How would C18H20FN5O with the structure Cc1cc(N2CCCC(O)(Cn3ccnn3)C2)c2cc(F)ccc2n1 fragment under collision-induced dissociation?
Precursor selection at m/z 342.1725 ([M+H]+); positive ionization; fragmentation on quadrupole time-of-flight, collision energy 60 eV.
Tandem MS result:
strong (>30%): 161.0641 175.0799 188.0786 189.0829 203.0984
medium (5-30%): 162.0713 201.0829 215.0982
